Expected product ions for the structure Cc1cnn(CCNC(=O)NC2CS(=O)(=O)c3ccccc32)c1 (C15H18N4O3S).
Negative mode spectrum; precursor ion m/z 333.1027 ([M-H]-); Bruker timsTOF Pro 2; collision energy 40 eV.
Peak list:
ms2 = [(77.040, 19, "C6H5-"), (81.046, 100, "C4H5N2-"), (101.041, 15, "C8H5-"), (117.052, 9), (118.067, 23, "C8H8N-"), (144.045, 14)]
CCS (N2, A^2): 188.6
